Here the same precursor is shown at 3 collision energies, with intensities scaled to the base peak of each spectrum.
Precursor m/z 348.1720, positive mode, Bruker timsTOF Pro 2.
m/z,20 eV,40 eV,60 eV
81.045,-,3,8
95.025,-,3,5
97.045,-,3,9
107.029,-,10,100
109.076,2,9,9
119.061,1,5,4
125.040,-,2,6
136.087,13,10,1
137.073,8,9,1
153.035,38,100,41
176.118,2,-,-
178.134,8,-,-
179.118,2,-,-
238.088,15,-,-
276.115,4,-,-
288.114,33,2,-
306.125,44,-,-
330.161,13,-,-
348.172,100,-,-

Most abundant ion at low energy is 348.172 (C18H23FN3O3+); at high energy it is 107.029 (C7H4F+).
{"adduct": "[M+H]+", "formula": "C18H22FN3O3", "smiles": "CC(C)n1nccc1C1OCCC1NC(=O)c1ccc(CO)c(F)c1"}
